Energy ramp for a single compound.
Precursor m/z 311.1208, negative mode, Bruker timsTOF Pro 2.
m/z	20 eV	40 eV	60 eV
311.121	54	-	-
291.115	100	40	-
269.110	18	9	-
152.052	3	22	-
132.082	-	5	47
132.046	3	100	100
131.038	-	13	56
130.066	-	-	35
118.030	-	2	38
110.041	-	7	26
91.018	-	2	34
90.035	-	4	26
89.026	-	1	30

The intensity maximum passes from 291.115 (C18H15N2O2-) at low energy to 132.046 (C8H6NO-) at high energy.
- Adduct: [M-H]-
- Assign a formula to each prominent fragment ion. 291.115 C18H15N2O2-, 269.110 C16H14FN2O-, 152.052 C8H7FNO-, 132.082 C9H10N-, 132.046 C8H6NO-, 131.038 C8H5NO-, 130.066 C9H8N-, 110.041 C6H5FN-
- Formula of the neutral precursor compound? C18H17FN2O2
- Give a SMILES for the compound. CC(=O)Nc1cc(C(=O)Nc2ccc3c(c2)CCC3)ccc1F
